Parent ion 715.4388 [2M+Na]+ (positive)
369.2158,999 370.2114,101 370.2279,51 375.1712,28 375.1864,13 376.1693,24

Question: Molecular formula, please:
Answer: C20H30N2O3
Question: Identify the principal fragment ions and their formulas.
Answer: 369.2158 C20H30N2NaO3+
Question: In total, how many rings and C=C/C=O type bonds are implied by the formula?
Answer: 7
Question: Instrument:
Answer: Bruker timsTOF Pro 2
Question: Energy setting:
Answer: 20 eV
Question: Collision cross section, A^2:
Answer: 280.5
